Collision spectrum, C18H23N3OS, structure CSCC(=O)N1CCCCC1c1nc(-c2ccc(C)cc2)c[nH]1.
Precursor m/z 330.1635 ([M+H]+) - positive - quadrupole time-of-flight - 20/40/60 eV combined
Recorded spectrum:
strong: 159.092 [C10H11N2+],330.165 [C18H24N3OS+] | medium: 84.081 [C5H10N+],117.058 [C8H7N+],132.081,171.092 [C11H11N2+],172.094,173.108 [C11H13N2+],197.108 [C13H13N2+],198.115 [C13H14N2+],211.123 [C14H15N2+],225.140 [C15H17N2+],242.166 [C15H20N3+] | weak: 209.108 [C14H13N2+]
CCS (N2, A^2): 181.4
